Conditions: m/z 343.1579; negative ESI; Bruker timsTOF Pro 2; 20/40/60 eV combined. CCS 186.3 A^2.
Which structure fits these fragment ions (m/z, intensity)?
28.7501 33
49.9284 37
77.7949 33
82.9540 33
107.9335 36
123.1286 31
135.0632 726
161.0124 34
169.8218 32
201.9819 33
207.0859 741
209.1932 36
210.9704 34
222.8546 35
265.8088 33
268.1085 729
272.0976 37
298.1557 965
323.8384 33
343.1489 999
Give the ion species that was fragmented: [M-H]-. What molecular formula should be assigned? C18H21FN4O2. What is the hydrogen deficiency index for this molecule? 10. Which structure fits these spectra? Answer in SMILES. O=C(CC=Cc1ccccc1F)NCC1CC(c2nnc[nH]2)CC1O.
